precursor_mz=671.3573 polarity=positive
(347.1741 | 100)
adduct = [2M+Na]+
formula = C20H24N2O2
precursor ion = C40H48N4NaO4+
fragments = 347.1741 C20H24N2NaO2+
rdbe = 10
instrument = Bruker timsTOF Pro 2
collision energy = 20/40/60 eV combined
ccs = 271.8
